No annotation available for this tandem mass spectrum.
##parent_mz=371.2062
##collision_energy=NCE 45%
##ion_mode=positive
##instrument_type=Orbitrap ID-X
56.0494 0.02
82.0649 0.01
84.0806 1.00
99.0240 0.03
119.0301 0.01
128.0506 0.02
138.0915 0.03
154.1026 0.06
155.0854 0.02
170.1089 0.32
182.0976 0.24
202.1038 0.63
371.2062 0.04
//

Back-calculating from [M+H]+, 371.2062 - 1.0073 yields a neutral mass of 370.1989 Da.
formula_candidates=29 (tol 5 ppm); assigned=C18H25F3N4O; error=+2.4 ppm; rdbe=7
Fragments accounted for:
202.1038 C10H14F2NO+, loss of C8H12FN3
182.0976 C10H13FNO+, loss of C8H13F2N3
170.1089 C8H13FN3+, loss of C10H13F2NO
154.1026 C9H13FN+, loss of C9H13F2N3O
84.0806 C5H10N+, loss of C13H16F3N3O; tetrahydropyridinium (piperidine type)
Spectrum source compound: CC(C)c1ncnc(N(C)C2CCCN(C(=O)C3CC(F)(F)C3)C2)c1F, C18H25F3N4O.
Closely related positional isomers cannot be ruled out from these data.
